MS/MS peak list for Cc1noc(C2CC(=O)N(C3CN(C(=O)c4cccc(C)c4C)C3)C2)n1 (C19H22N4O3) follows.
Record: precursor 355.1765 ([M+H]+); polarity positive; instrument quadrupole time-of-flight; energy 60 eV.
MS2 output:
strong (>30%): 105.0704 [C8H9+]
medium (5-30%): 77.0391 [C6H5+] 79.0546 82.0653 [C5H8N+] 94.0655 [C6H8N+] 103.0541 [C8H7+] 122.0601 [C7H8NO+] 133.0647 [C9H9O+] 140.0708
weak (<5%): 68.0503 [C4H6N+] 84.0446 [C4H6NO+] 96.0447 [C5H6NO+] 132.0807 [C9H10N+]
